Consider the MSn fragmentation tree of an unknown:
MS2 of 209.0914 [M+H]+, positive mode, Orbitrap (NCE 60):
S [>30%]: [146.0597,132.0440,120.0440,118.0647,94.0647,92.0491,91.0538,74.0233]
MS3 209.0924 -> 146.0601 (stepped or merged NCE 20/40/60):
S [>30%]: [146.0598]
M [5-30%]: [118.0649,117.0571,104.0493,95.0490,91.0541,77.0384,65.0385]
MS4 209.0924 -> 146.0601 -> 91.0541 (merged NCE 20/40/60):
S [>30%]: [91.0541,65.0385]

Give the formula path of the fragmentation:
C10H13N2O3+ -(CH5NO2)-> C9H8NO+ -(C2HNO)-> C7H7+
Question: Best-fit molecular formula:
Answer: C10H12N2O3
Question: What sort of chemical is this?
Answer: Carbonyl compounds
Question: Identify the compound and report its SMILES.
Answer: Nc1ccccc1C(=O)CC(N)C(=O)O
Question: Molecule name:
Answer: kynurenine
